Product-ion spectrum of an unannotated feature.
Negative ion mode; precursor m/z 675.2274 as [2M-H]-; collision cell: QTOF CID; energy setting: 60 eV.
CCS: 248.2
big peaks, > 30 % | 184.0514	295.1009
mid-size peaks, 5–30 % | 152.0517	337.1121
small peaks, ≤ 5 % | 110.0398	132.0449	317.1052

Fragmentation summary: 184.0514 C10H6N3O-, 152.0517 C8H7FNO-. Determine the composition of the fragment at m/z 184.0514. C10H6N3O-. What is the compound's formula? C18H15FN4O2. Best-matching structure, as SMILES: CC(=O)Nc1ccc(F)c(C(=O)Nc2cccc(-c3ncc[nH]3)c2)c1.
